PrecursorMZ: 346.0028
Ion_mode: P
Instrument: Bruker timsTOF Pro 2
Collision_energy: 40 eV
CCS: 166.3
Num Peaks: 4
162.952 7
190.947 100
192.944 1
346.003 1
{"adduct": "[M+H]+", "formula": "C12H9Cl2F4NO2", "groups": "amide, alcohol, benzene ring, pyrrolidine, trifluoromethyl, aryl fluoride, aryl chloride", "smiles": "O=C(c1cc(F)c(Cl)cc1Cl)N1CCC(O)(C(F)(F)F)C1", "name": "1-(2,4-dichloro-5-fluorobenzoyl)-3-(trifluoromethyl)pyrrolidin-3-ol"}
